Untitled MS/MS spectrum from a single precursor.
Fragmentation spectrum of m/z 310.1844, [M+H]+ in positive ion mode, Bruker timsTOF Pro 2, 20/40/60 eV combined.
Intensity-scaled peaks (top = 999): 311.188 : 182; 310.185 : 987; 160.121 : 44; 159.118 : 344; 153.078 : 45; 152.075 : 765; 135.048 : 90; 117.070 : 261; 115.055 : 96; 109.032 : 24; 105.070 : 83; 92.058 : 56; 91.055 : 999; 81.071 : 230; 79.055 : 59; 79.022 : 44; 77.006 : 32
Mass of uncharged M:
309.1763
Formula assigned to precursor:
C17H28NO2S+
Interpreted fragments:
159.118 C12H15+; 152.075 C5H14NO2S+; 91.055 C7H7+
Fragment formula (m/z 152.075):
C5H14NO2S+
Anyone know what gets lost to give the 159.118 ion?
C5H13NO2S
Q: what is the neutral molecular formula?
C17H27NO2S
From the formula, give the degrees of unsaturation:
5
Q: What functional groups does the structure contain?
sulfone; secondary amine; benzene ring
Canonical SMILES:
CCS(=O)(=O)CC(C)NC1CCC(C)(c2ccccc2)C1
